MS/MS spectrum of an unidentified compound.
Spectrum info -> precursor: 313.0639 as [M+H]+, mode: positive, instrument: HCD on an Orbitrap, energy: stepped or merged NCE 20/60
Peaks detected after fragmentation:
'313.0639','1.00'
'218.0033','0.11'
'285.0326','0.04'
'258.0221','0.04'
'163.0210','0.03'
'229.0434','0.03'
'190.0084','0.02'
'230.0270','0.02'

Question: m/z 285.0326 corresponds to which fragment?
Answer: C14H9N2O3S+
Question: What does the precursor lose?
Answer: C2H4 (ethylene) to 285.0326
Question: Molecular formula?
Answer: C16H12N2O3S
Question: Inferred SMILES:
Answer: CCOc1ccc2cc(-c3csc(CC#N)n3)c(=O)oc2c1
